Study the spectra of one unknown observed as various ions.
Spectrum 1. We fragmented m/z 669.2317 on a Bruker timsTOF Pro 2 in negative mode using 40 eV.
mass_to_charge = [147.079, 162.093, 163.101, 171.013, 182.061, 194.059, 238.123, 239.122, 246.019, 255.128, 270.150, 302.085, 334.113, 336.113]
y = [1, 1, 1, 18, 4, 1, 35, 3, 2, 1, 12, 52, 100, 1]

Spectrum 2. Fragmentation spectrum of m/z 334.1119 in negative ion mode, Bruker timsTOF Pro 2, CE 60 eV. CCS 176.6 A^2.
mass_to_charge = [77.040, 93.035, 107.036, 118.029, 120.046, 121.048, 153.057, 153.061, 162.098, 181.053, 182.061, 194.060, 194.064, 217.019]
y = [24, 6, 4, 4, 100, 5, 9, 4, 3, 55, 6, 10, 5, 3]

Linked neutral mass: 335.1195 from 669.2317 as [2M-H]-; 335.1192 from 334.1119 as [M-H]-
Formula: C17H21NO4S
Fragments: from the [M-H]- precursor, 194.064 C10H12NOS-; 120.046 C7H6NO-; 118.029 C7H4NO-; 93.035 C6H5O-; 77.040 C6H5-
Smiles: c1cc(O)cc(N(CC(C)C)S(=O)(=O)c2ccccc2OC)c1
